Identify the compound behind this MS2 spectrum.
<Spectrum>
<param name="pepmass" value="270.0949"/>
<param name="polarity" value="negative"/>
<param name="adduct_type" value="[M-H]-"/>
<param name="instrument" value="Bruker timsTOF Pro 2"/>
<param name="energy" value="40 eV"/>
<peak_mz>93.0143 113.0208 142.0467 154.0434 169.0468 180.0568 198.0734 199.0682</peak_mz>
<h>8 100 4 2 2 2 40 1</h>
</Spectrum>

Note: [M-H]- assumed; M = 270.0949 + 1.0073 = 271.1022 Da.
Of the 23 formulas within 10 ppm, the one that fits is C13H15F2NO3 (+0.7 ppm, RDBE 6).
Working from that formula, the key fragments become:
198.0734 C10H10F2NO-, loss of C3H4O2
142.0467 C7H6F2N-, loss of C6H8O3
113.0208 C6H3F2-, loss of C7H11NO3
93.0143 C6H2F-, loss of C7H12FNO3
Top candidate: 3-{N-[(3,4-difluorophenyl)methyl]propanamido}propanoic acid, C13H15F2NO3, SMILES CCC(=O)N(CCC(=O)O)Cc1ccc(F)c(F)c1
